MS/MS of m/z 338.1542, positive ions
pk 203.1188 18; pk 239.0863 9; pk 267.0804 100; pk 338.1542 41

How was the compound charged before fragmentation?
[M+H]+
How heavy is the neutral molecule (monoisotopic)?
337.1460
Candidate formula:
C16H23N3O3S
Exercise: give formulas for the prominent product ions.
267.0804 C12H15N2O3S+, 239.0863 C11H15N2O2S+, 203.1188 C12H15N2O+
Deduced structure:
CCN(C1CCN(c2ccccc2)C1=O)S(=O)(=O)N1CCCC1
Which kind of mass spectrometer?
Bruker timsTOF Pro 2
Which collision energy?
20 eV
CCS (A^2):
173.6
